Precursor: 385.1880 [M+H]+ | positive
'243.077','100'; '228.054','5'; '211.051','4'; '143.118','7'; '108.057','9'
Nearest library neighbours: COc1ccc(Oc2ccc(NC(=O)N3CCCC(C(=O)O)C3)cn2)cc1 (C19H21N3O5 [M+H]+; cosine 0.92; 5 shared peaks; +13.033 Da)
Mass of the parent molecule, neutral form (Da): 384.1798
Formula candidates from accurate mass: C15H27F3N4O2S (+0.1 ppm), C17H25FN4O5 (-0.5 ppm), C18H29N2O5P (-1.8 ppm), C20H24N4O4 (+2.5 ppm), C17H28N4O4S (-6.3 ppm); 82 CHNOPSFCl formulas within 10 ppm
State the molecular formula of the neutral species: C20H24N4O4
Detected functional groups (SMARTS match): methoxy; tertiary amine; urea; benzene ring; pyridine; piperazine; morpholine
What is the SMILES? COc1ccc(Oc2ccc(NC(=O)N3CCN4CCOCC4C3)cn2)cc1
Name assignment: N-[6-(4-methoxyphenoxy)pyridin-3-yl]-octahydropyrazino[2,1-c][1,4]oxazine-8-carboxamide
Instrument: Bruker timsTOF Pro 2
Which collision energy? 40 eV
Collision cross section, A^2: 204.2
